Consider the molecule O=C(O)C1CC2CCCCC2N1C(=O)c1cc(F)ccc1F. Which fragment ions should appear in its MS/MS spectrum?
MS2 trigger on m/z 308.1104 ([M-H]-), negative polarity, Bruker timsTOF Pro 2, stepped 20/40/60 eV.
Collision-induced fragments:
mz: 73.007 y: 5 ann: C6H-, mz: 93.013 y: 10 ann: C6H2F-, mz: 113.022 y: 18 ann: C6H3F2-, mz: 162.036 y: 27 ann: C9H5FNO-, mz: 186.073 y: 6 ann: C9H10F2NO-, mz: 214.104 y: 5 ann: C14H13FN-, mz: 216.120 y: 17 ann: C14H15FN-, mz: 243.106 y: 2, mz: 244.114 y: 100 ann: C15H15FNO-, mz: 288.104 y: 8 ann: C16H15FNO3-, mz: 308.112 y: 14 ann: C16H16F2NO3-
